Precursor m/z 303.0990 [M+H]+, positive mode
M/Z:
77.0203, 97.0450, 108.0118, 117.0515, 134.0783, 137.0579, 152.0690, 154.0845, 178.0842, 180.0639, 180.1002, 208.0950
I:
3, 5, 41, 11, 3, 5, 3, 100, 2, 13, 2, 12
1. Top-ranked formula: C10H17F3N2O3S
2. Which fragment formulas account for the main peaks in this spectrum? 180.0639 C7H9F3NO+, 154.0845 C6H11F3N+, 108.0118 C2H6NO2S+
3. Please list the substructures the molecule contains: amide; sulfonamide; piperidine; trifluoromethyl
4. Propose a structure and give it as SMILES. CS(=O)(=O)NCCC(=O)N1CCCC(C(F)(F)F)C1
5. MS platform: Bruker timsTOF Pro 2
6. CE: 40 eV
7. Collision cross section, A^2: 158.2
